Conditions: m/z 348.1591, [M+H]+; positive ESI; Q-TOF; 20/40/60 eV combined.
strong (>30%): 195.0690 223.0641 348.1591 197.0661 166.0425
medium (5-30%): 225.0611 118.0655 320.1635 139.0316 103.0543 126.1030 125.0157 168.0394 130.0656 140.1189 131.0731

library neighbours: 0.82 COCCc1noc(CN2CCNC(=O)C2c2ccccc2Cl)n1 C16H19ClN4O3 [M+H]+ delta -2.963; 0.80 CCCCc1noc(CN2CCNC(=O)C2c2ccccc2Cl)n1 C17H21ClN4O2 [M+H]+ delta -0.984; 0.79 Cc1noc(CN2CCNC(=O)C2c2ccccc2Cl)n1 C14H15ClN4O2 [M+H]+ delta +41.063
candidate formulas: C14H22F5NO3 (-0.5 ppm), C17H22ClN5O (+1.5 ppm), C10H24F2N5O4P (-4.5 ppm), C12H22ClF4N5 (+5.3 ppm), C15H26NO6P (+5.9 ppm); 59 CHNOPSFCl formulas within 10 ppm
formula: C17H22ClN5O
fragments: 320.1635 C16H23ClN5+; 223.0641 C11H12ClN2O+; 195.0690 C10H12ClN2+; 166.0425 C9H9ClN+; 130.0656 C9H8N+; 126.1030 C6H12N3+; 125.0157 C7H6Cl+; 118.0655 C8H8N+
neutral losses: CO (carbon monoxide) to 320.1635
smiles: CCCn1c(C)nnc1CN1CCNC(=O)C1c1ccccc1Cl
